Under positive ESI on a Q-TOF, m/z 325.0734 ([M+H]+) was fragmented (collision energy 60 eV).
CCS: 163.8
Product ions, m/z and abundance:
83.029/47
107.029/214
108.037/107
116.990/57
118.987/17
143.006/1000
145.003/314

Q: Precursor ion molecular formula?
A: C13H14ClF4N2O+
Q: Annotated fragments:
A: 143.006 C7H5ClF+, 108.037 C7H5F+, 107.029 C7H4F+
Q: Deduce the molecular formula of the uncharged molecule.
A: C13H13ClF4N2O
Q: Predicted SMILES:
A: NC(=O)C1CN(Cc2ccc(Cl)cc2F)CC1C(F)(F)F
Q: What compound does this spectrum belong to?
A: (3S,4S)-1-[(4-chloro-2-fluorophenyl)methyl]-4-(trifluoromethyl)pyrrolidine-3-carboxamide
